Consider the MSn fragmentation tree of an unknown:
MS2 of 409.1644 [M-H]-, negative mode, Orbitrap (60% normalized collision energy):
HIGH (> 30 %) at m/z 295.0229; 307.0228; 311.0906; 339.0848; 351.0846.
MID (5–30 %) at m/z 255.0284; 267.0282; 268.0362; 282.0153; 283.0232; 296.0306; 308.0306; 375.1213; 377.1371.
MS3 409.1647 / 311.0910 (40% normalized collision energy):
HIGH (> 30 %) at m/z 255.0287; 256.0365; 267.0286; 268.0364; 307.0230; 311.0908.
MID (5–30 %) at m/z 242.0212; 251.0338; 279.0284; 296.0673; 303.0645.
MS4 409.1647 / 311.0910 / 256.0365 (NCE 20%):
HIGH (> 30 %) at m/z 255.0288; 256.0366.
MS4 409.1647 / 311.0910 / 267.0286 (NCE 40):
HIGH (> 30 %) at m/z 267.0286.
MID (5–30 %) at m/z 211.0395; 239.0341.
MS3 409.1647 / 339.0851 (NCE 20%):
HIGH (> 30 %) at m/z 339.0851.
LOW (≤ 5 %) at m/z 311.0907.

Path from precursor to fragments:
C24H25O6-, minus C6H10O gives C18H15O5-, minus C4H7 gives C14H8O5-
C24H25O6-, minus C6H10O gives C18H15O5-, minus C3H8 gives C15H7O5-
C24H25O6-, minus C5H10 gives C19H15O6-
1. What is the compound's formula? C24H26O6
2. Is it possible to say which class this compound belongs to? Benzopyrans / 1-benzopyrans
3. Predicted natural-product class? Shikimates and Phenylpropanoids; Xanthones; Plant xanthones
4. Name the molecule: Cratoxyarborenone E
5. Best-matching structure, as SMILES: COc1c(O)cc2c(=O)c3c(O)cc(O)c(CC=C(C)C)c3oc2c1CC=C(C)C
